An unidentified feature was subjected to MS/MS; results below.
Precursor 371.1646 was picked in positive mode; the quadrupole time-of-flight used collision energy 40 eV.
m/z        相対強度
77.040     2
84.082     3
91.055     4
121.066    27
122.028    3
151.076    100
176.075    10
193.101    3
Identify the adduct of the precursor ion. [M+H]+. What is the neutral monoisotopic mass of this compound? 370.1562. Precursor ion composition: C17H27N2O5S+. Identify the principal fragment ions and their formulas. 176.075 C7H14NO2S+; 151.076 C9H11O2+; 122.028 C3H8NO2S+; 121.066 C8H9O+; 91.055 C7H7+. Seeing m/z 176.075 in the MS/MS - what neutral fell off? C10H13NO3. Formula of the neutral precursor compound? C17H26N2O5S. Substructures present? amide, methoxy, sulfonamide, benzene ring, piperidine. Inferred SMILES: O(C)c1ccc(CC(=O)NC2CCN(S(=O)(=O)CC)CC2)c(OC)c1.
